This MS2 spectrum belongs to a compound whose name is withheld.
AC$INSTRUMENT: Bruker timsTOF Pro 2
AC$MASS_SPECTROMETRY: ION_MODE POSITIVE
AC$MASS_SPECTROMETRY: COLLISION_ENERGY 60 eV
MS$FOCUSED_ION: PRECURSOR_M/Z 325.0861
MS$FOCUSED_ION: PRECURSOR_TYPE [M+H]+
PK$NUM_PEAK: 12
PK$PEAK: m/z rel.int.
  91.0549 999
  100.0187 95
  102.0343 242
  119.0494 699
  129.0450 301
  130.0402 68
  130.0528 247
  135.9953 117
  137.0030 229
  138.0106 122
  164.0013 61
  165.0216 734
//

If [M+H]+ is correct, the neutral compound is 325.0861 - 1.0073 = 324.0788 Da.
Of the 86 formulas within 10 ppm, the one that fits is C17H13ClN4O (+3.2 ppm, RDBE 13).
Diagnostic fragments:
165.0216 C8H6ClN2+, loss of C9H8N2O
138.0106 C7H5ClN+, loss of C10H9N3O
135.9953 C7H3ClN+, loss of C10H11N3O
130.0528 C8H6N2+, loss of C9H8ClN2O
129.0450 C8H5N2+, loss of C9H9ClN2O
102.0343 C7H4N+, loss of C10H10ClN3O
91.0549 C7H7+, loss of C10H7ClN4O
Putative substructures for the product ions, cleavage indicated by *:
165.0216 *CNc1ccc(Cl)c(C#N)c1
138.0106 *c1ccc(Cl)c(C#N)c1
135.9953 *c1ccc(Cl)c(C#N)c1
130.0528 *CNc1ccc(*)c(C#N)c1
So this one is 2-chloro-5-({[5-(2-methylphenyl)-1,3,4-oxadiazol-2-yl]methyl}amino)benzonitrile, C17H13ClN4O, with SMILES Cc1ccccc1-c1nnc(CNc2ccc(Cl)c(C#N)c2)o1.
